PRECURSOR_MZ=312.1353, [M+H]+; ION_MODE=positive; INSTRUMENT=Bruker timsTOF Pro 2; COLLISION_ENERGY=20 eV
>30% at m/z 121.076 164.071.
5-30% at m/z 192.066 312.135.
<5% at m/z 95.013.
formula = C17H17N3O3
smiles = O=C(C1CCCN1C(=O)c1ccco1)N1CCc2cnccc21
